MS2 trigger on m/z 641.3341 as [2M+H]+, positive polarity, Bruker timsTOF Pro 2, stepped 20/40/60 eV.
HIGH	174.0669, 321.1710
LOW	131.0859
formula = C19H20N4O
fragments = 321.1710 C19H21N4O+; 174.0669 C9H8N3O+
smiles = CC1Cc2ccccc2CN1C(=O)NCc1ccn2ccnc2c1
